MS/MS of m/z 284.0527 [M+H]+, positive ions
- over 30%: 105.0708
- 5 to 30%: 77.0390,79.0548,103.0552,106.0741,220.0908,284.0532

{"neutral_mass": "283.0449", "formula": "C11H13N3O2S2", "fragments": "105.0708 C8H9+; 103.0552 C8H7+; 79.0548 C6H7+; 77.0390 C6H5+", "diagnostic_ions": "77.0390 = phenyl", "rdbe": "7", "smiles": "Cc1nnc(NS(=O)(=O)CCc2ccccc2)s1", "instrument": "Bruker timsTOF Pro 2", "collision_energy": "20/40/60 eV combined", "ccs": "154.6"}
